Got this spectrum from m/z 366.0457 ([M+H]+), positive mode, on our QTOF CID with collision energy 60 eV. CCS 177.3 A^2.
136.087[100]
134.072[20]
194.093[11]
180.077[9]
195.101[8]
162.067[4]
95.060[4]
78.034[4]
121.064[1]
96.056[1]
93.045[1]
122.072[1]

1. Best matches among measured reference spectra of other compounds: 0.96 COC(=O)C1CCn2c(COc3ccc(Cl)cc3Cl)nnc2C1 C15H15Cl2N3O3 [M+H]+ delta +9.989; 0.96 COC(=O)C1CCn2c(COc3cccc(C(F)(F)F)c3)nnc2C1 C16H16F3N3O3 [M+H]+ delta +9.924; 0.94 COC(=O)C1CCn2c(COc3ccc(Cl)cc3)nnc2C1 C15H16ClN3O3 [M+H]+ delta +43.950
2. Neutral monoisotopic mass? 365.0375
3. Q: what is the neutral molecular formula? C15H16BrN3O3
4. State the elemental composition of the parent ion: C15H17BrN3O3+
5. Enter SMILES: COC(=O)C1CCn2c(COc3ccc(Br)cc3)nnc2C1
